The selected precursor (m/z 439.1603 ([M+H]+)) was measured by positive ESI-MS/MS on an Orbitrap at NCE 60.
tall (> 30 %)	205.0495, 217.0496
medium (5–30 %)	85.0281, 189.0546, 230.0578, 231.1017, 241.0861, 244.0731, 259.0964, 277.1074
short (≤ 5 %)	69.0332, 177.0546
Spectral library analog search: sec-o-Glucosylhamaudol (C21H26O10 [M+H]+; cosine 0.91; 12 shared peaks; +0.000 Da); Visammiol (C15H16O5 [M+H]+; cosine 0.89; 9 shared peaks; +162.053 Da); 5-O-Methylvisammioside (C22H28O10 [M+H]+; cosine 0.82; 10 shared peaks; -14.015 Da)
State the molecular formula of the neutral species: C21H26O10
What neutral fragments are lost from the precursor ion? C6H12O6 (a hexose) to 259.0964
To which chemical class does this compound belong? 1-benzopyrans
What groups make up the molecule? phenol; alcohol; glycoside; benzene ring
Can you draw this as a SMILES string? Cc1cc(=O)c2c(O)c3c(cc2o1)OC(C(C)(C)OC1OC(CO)C(O)C(O)C1O)C3
Compound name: Monnieriside g
Which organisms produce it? Cnidium monnieri
